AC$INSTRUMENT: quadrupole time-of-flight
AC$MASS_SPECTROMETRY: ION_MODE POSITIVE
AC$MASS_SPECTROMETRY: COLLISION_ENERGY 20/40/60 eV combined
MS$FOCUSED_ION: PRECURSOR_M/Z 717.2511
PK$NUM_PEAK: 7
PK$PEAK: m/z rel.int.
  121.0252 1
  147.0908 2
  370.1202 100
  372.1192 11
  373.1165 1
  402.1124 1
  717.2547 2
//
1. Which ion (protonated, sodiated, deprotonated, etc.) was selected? [2M+Na]+
2. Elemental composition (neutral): C17H21N3O3S
3. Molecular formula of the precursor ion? C34H42N6NaO6S2+
4. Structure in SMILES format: O=S(=O)(Nc1nnc(CC2CCCC2)o1)c1ccc2c(c1)CCC2
5. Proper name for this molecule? N-[5-(cyclopentylmethyl)-1,3,4-oxadiazol-2-yl]-2,3-dihydro-1H-indene-5-sulfonamide
